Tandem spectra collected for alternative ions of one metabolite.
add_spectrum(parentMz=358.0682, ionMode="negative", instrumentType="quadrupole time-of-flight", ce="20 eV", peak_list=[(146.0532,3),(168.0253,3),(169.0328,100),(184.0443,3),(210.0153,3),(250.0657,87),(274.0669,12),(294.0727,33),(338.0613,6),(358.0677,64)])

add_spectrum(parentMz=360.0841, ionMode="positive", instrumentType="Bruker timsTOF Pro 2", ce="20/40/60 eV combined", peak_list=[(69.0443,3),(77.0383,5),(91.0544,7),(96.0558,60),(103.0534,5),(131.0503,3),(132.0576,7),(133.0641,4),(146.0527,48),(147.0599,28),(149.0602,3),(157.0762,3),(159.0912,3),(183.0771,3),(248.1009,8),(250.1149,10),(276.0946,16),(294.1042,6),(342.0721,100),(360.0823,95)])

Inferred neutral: 359.0755 from 358.0682 as [M-H]-, 359.0768 from 360.0841 as [M+H]+
Question: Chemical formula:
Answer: C14H15F2N3O4S
Question: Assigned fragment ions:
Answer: from the [M-H]- precursor, 338.0613 C14H13FN3O4S-; 250.0657 C11H12N3O2S-; 169.0328 C8H9O2S-; 146.0532 C5H6F2N3-
Question: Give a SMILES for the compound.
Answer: CCc1ccc(S(=O)(=O)Nc2ccn(CC(F)F)n2)cc1C(=O)O
